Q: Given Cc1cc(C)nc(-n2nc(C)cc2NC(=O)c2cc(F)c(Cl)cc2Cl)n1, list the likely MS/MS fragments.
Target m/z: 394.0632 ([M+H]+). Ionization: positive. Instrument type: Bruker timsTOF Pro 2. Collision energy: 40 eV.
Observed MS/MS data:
(162.951 4%) [C6H2Cl2F+] | (190.947 100%) [C7H2Cl2FO+] | (204.125 3%) [C10H14N5+] | (270.000 77%) [C11H7Cl2FN3+] | (376.053 14%) [C17H13Cl2FN5+] | (394.064 2%) [C17H15Cl2FN5O+]
